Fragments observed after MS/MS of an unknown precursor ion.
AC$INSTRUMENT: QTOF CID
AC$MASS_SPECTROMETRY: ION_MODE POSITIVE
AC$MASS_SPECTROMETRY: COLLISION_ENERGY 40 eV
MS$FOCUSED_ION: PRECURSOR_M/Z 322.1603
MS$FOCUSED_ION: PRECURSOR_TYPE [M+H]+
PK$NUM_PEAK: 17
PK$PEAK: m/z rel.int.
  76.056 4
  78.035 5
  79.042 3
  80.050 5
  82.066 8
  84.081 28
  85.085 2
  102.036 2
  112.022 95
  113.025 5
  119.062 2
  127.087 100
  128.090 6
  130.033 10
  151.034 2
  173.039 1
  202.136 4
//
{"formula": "C13H24FN3O3S", "smiles": "CC(C)(C)S(=O)(=O)N1CCC(NC(=O)N2CC(F)C2)CC1"}
